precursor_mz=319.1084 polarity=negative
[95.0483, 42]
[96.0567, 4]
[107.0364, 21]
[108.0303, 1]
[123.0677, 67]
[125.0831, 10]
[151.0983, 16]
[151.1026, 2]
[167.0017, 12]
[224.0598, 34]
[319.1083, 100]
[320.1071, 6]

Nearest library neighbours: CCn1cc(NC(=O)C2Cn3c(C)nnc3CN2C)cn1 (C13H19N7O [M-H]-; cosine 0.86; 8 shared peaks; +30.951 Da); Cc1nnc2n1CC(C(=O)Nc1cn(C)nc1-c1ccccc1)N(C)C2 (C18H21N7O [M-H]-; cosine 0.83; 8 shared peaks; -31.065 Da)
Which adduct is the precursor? [M-H]-
Deduce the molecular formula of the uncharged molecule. C14H17ClN6O
Best-matching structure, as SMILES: Cc1nnc2n1CC(C(=O)NCc1ccc(Cl)cn1)N(C)C2
Instrument: Bruker timsTOF Pro 2
Energy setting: stepped 20/40/60 eV
CCS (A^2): 175.5
